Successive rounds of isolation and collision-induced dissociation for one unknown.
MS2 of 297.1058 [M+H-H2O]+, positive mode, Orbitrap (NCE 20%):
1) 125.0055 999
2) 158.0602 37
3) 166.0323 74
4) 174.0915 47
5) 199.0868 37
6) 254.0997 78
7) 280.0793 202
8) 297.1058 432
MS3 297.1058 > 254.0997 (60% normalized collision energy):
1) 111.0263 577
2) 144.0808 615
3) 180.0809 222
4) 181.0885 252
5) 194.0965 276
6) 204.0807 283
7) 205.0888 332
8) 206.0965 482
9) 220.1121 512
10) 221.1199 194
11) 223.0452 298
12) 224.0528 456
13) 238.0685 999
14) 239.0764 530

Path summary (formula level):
C17H17N2OS+ -(CHNO)-> C16H16NS+
Question: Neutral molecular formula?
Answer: C17H18N2O2S
Question: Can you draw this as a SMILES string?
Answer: Cc1csc(C(=O)NCC(O)c2cn(C)c3ccccc23)c1
